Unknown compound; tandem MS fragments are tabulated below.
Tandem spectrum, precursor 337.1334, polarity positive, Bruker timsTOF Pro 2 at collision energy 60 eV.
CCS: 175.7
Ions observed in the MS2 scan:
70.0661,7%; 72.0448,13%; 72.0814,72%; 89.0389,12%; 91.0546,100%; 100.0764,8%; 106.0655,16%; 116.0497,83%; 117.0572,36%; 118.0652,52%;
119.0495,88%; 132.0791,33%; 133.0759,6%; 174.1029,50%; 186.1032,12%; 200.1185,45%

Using [M+H]+, the arithmetic 337.1334 - 1.0073 gives 336.1261 Da for M.
66 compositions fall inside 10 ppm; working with C15H20N4O3S (+1.5 ppm; RDBE 8).
Working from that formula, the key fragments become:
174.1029 C10H12N3+, loss of C5H9NO3S
91.0546 C7H7+, loss of C8H14N4O3S
89.0389 C7H5+, loss of C8H16N4O3S
72.0814 C4H10N+, loss of C11H11N3O3S
72.0448 C3H6NO+, loss of C12H15N3O2S
Q: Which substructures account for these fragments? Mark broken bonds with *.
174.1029 *c1nnc(-c2ccccc2C)n1C
91.0546 *c1ccccc1C
89.0389 *c1ccccc1C
72.0448 *C(=O)N(C)C
These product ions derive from Cc1ccccc1-c1nnc(S(=O)(=O)C(C)C(=O)N(C)C)n1C, molecular formula C15H20N4O3S.
